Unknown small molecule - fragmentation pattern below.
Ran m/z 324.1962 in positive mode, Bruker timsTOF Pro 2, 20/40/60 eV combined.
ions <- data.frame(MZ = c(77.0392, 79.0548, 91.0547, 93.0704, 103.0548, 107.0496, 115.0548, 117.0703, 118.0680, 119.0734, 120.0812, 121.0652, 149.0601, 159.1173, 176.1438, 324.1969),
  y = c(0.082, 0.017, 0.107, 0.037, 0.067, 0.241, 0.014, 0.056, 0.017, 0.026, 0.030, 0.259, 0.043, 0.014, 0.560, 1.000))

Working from [M+H]+: M = 324.1962 - 1.0073 = 323.1889 Da.
Within 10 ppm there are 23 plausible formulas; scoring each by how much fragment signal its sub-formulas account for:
C21H25NO2 +1.2 ppm, 99%
C18H26FNO3 -2.3 ppm, 99%
C14H22FN7O +6.0 ppm, 96%
C18H29NO2S -9.2 ppm, 99%
C17H21N7 +9.5 ppm, 64%
Equal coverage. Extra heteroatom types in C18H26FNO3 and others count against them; C21H25NO2 stands (+1.2 ppm, RDBE 10).
How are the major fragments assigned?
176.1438 C12H18N+, loss of C9H8O2
121.0652 C8H9O+, loss of C13H17NO
117.0703 C9H9+, loss of C12H17NO2
107.0496 C7H7O+, loss of C14H19NO
103.0548 C8H7+, loss of C13H19NO2
91.0547 C7H7+, loss of C14H19NO2; benzyl/tropylium
77.0392 C6H5+, loss of C15H21NO2; phenyl
Observed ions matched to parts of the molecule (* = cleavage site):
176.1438 *N1CC(c2ccccc2)C(C)(C)C1
121.0652 *CCc1cccc(O)c1
107.0496 *Cc1cccc(O)c1
77.0392 *c1ccccc1
Compound: CC1(C)CN(C(=O)CCc2cccc(O)c2)CC1c1ccccc1; Formula: C21H25NO2
